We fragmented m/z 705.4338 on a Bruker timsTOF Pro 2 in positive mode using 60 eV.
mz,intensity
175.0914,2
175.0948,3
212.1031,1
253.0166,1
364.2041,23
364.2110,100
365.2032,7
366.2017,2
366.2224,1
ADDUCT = [2M+Na]+
NEUTRAL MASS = 341.2216
FORMULA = C19H27N5O
SMILES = CC(C)c1ccc(C(C)NC(=O)N2CCC(n3cncn3)CC2)cc1
